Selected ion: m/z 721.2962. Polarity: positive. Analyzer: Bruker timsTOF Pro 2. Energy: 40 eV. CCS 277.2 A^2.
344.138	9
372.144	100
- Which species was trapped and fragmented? [2M+Na]+
- Calc. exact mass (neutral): 349.1539
- Which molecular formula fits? C19H19N5O2
- Best-matching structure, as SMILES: O=C(c1ccc2[nH]nnc2n1)N1CC(c2ccccc2)C2COCCC21
